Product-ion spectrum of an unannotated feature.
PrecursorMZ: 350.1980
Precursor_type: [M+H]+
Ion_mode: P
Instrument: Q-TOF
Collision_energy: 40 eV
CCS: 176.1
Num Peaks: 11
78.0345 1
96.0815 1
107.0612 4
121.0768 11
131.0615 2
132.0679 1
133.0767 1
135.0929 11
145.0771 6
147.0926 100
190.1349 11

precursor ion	C20H24N5O+
formula	C20H23N5O
rdbe	12
groups	tertiary amine, benzene ring, pyridine
smiles	c1ccc(-c2noc(CCN3CCCN(c4ccccn4)CC3)n2)cc1
name	1-[2-(3-phenyl-1,2,4-oxadiazol-5-yl)ethyl]-4-(pyridin-2-yl)-1,4-diazepane
